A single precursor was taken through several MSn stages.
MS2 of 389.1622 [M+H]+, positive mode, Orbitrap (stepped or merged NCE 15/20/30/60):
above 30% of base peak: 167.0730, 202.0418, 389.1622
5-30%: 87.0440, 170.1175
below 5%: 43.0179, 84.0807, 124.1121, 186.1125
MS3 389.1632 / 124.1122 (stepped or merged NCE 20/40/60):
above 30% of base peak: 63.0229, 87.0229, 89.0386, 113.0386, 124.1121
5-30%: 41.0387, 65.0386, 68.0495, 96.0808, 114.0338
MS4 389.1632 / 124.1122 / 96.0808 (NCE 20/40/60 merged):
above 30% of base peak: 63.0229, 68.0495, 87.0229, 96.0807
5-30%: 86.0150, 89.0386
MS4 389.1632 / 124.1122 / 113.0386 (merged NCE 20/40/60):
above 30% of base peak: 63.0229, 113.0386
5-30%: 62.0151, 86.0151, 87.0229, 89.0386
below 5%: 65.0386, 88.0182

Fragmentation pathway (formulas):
C21H26ClN2O3+, minus C13H12ClNO3 gives C8H14N+, minus C2H4 gives C6H10N+
formula: C21H25ClN2O3
smiles: O=C(O)CCCN1CCC(OC(c2ccc(Cl)cc2)c2ccccn2)CC1
name: Bepotastine
